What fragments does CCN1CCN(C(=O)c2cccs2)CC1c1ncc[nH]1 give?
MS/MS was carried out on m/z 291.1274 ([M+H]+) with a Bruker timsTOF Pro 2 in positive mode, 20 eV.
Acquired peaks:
strong (>30%): 223.090 [C11H15N2OS+]
medium (5-30%): 69.045 [C3H5N2+] 112.100 [C6H12N2+] 225.087 291.127 [C14H19N4OS+]
weak (<5%): 111.092 [C6H11N2+]
